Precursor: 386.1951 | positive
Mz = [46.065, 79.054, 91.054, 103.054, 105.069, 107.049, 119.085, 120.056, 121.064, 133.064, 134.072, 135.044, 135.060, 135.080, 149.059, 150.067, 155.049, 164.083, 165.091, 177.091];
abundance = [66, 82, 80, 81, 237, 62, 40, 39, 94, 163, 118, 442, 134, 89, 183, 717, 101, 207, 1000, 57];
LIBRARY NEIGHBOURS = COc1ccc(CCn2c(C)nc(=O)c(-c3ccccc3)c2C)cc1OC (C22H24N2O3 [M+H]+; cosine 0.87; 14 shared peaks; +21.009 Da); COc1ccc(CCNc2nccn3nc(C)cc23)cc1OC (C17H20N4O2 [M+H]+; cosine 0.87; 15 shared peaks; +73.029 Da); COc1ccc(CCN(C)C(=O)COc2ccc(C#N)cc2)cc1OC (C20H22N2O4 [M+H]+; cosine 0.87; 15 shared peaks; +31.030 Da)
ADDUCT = [M+H]+
CANDIDATE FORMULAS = C12H29Cl2N9O (+1.6 ppm), C22H27NO5 (-2.9 ppm), C18H28F5NS (+4.1 ppm), C18H23N7O3 (+4.1 ppm), C15H33ClN3O4P (-4.9 ppm); 32 CHNOPSFCl formulas within 5 ppm
FORMULA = C22H27NO5
PRECURSOR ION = C22H28NO5+
GROUPS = amide, methoxy, benzene ring
SMILES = COc1ccc(CCNC(=O)COc2cccc3c2OC(C)(C)C3)cc1OC
INSTRUMENT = Orbitrap ID-X
COLLISION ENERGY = NCE 60%
